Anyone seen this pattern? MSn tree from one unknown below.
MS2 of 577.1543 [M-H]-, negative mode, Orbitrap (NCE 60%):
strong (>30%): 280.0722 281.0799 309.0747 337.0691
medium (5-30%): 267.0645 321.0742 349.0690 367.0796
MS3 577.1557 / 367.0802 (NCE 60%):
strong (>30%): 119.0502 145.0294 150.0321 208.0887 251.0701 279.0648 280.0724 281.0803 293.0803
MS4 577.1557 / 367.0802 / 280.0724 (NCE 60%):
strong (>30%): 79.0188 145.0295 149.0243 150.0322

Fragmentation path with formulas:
C27H29O14-, minus C7H14O7 gives C20H15O7-, minus C3H3O3 gives C17H12O4-
- Determine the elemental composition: C27H30O14
- Please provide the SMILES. O=c1cc(-c2ccccc2)oc2c(C3OC(CO)C(O)C(O)C3O)c(O)c(C3OC(CO)C(O)C(O)C3O)c(O)c12
- Known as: chrisin-6,8-C-glycoside
- Organisms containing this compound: Passiflora quadrangularis, Lychnophora ericoides
